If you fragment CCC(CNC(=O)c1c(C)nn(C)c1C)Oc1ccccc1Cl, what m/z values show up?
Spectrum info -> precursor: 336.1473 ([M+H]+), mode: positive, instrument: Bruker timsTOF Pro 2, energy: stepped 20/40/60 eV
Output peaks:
small: [180.1133 [C9H14N3O+]	136.0874 [C7H10N3+]	108.0449 [C6H6NO+]	80.0496 [C5H6N+]]
medium: [208.1443 [C11H18N3O+]	194.1291 [C10H16N3O+]	152.0822 [C7H10N3O+]	151.1231	137.1078	135.0557 [C7H7N2O+]	110.0841 [C6H10N2+]	109.0765 [C6H9N2+]]
large: [336.1476 [C17H23ClN3O2+]	137.0713 [C7H9N2O+]	111.0920 [C6H11N2+]]
CCS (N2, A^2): 180.7
